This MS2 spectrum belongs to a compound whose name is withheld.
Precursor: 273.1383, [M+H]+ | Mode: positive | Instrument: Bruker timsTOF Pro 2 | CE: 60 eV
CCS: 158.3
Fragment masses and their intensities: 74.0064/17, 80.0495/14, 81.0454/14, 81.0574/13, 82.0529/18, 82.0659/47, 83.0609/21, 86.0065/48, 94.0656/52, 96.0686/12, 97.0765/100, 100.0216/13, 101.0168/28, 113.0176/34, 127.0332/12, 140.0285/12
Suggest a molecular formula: C11H20N4O2S
Annotated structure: COCCc1nsc(N2CCN(C)C(CO)C2)n1
